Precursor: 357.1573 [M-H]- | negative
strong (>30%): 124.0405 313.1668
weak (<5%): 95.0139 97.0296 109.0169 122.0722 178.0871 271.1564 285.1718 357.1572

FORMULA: C18H22N4O4
SMILES: Cc1cc(N2CCC(N(C)C(=O)c3ccc(C(=O)O)o3)CC2)nc(C)n1
INSTRUMENT: Bruker timsTOF Pro 2
COLLISION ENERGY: stepped 20/40/60 eV
CCS: 195.8
